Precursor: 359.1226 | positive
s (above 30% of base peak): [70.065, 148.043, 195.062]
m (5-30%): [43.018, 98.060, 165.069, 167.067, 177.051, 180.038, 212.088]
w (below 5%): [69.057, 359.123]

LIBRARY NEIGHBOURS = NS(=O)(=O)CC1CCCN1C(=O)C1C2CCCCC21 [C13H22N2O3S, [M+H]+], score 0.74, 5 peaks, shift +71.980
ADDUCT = [M+H]+
NEUTRAL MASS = 358.1163
FORMULA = C16H20F2N2O3S
FRAGMENTS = 195.062 C11H9F2O+; 167.067 C10H9F2+; 165.069 C5H13N2O2S+; 148.043 C5H10NO2S+; 70.065 C4H8N+
RDBE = 7
SMILES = CC1(c2ccc(F)c(F)c2)CC1C(=O)NC1CC(NS(C)(=O)=O)C1
INSTRUMENT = Orbitrap ID-X
COLLISION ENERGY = NCE 30
